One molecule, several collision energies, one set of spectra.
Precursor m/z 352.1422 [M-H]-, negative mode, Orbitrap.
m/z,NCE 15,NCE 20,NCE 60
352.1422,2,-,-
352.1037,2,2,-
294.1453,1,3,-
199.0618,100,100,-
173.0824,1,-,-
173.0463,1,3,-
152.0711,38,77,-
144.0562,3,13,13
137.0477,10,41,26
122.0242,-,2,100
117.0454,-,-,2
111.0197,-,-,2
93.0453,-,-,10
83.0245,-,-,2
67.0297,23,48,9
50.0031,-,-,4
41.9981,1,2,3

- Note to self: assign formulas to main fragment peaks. 199.0618 C10H7N4O-; 152.0711 C8H10NO2-; 144.0562 C8H6N3-; 67.0297 C3H3N2-
- What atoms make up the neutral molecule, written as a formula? C18H19N5O3
- Structure, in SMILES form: COc1ccc(OC)c(NC(=O)NCc2cccnc2-n2ccnc2)c1
